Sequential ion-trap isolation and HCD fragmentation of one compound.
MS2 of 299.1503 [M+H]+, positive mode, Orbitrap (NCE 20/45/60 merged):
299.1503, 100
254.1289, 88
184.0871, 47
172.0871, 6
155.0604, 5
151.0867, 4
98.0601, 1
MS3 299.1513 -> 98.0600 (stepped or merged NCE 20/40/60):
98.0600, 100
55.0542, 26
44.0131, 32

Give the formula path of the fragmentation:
C16H19N4O2+ -(C11H11N3O)-> C5H8NO+
Question: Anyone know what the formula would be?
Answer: C16H18N4O2
Question: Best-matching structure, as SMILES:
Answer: NC(=O)C1(O)CCN(c2ccnc(-c3ccccc3)n2)CC1
